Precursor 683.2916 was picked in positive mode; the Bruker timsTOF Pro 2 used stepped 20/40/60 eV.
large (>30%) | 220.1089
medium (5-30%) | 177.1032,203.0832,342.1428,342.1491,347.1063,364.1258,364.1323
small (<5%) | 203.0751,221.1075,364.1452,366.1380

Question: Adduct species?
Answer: [2M+H]+
Question: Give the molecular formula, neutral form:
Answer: C15H23N3O4S
Question: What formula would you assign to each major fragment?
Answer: 220.1089 C11H14N3O2+; 203.0832 C11H11N2O2+; 177.1032 C10H13N2O+
Question: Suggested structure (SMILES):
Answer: CC(Nc1ccc(CS(=O)(=O)C(C)(C)C)cc1)C(=O)NC(N)=O
